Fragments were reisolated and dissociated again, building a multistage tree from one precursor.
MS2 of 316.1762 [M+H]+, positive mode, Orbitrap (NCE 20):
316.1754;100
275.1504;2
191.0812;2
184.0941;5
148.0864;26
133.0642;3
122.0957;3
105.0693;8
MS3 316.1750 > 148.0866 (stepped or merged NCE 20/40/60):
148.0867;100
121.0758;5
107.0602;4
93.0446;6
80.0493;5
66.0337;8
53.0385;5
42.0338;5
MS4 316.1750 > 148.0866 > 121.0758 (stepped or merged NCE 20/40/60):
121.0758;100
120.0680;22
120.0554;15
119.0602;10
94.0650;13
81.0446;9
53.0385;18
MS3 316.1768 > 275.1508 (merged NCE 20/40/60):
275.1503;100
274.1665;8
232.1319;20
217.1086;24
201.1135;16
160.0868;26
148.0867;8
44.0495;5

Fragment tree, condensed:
C16H22N5O2+ -(C8H12N2O2)-> C8H10N3+ -(CHN)-> C7H9N2+
C16H22N5O2+ -(C2H3N)-> C14H19N4O2+
{"formula": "C16H21N5O2", "smiles": "Cc1ccc(N2CC(N(C)C(=O)Cc3c(C)noc3C)C2)nn1"}
